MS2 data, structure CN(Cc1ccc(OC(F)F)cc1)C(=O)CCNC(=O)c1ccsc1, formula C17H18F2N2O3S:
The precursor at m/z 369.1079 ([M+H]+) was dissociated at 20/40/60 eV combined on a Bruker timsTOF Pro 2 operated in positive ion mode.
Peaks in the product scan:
157.047:999 107.049:840 110.990:785 182.028:420 188.089:228 140.017:101 369.108:100 242.099:47
Collision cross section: 188.4
